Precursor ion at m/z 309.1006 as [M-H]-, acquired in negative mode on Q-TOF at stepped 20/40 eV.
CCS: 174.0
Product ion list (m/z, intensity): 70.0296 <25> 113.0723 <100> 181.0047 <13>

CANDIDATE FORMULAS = C15H19ClN2O3 (-1.8 ppm), C8H18F4N4O2S (-2.5 ppm), C8H15F5N4O3 (+4.7 ppm); 45 CHNOPSFCl formulas within 10 ppm
FORMULA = C15H19ClN2O3
FRAGMENTS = 113.0723 C5H9N2O-; 70.0296 C3H4NO-
RDBE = 7
GROUPS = ester; amide; methoxy; secondary amine; benzene ring; pyrrolidine; aryl chloride
SMILES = COC(=O)CC(NC(=O)C1CCNC1)c1ccc(Cl)cc1
